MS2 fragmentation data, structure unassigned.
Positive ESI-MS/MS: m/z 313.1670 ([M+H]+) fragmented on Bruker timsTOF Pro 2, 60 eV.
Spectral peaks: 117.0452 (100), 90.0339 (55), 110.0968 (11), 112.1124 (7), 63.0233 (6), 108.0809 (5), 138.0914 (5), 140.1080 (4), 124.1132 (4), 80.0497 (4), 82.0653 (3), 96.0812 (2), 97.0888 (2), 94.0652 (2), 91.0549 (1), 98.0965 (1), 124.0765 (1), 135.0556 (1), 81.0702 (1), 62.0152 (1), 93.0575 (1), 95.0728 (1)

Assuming [M+H]+, subtracting the adduct gives 313.1670 - 1.0073 = 312.1597 Da for the neutral.
Candidates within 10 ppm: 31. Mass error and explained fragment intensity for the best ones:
C14H21FN4O3 -0.1 ppm, 96%
C15H25N2O3P -1.8 ppm, 96%
C17H20N4O2 +3.5 ppm, 96%
C14H24N4O2S -7.3 ppm, 96%
C10H17FN10O +8.5 ppm, 96%
Rather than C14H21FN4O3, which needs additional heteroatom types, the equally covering C17H20N4O2 is selected (+3.5 ppm, RDBE 10).
The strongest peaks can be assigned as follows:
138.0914 C8H12NO+, loss of C9H9N3O
117.0452 C7H5N2+, loss of C10H16N2O2
112.1124 C7H14N+, loss of C10H7N3O2
110.0968 C7H12N+, loss of C10H9N3O2
108.0809 C7H10N+, loss of C10H11N3O2
90.0339 C6H4N+, loss of C11H17N3O2
63.0233 C5H3+, loss of C12H18N4O2
Rough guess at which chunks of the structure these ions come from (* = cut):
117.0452 *c1ccc(C#N)c(C)n1
90.0339 *c1ccc(*)c(C)n1
Annotated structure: 2-methyl-6-{7-methyl-6-oxo-2,7-diazaspiro[4.5]decane-2-carbonyl}pyridine-3-carbonitrile (C17H20N4O2), Cc1nc(C(=O)N2CCC3(CCCN(C)C3=O)C2)ccc1C#N
